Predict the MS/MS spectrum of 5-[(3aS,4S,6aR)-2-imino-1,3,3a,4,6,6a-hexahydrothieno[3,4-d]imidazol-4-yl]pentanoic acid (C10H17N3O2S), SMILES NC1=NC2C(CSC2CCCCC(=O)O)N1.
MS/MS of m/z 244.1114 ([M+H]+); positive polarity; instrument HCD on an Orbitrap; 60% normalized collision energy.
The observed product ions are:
strong (>30%): 55.0543 [C4H7+] 79.0542 [C6H7+] 96.0556 [C4H6N3+] 97.0106 [C5H5S+] 105.0698 [C8H9+] 110.0713 [C5H8N3+] 123.0263 [C7H7S+] 139.0576 [C8H11S+] 180.1133 [C9H14N3O+] 226.1012 [C10H16N3OS+]
medium (5-30%): 60.0556 [CH6N3+] 81.0698 [C6H9+] 101.0168 [C3H5N2S+] 164.1183 [C9H14N3+] 167.0526 [C9H11OS+] 244.1116 [C10H18N3O2S+]
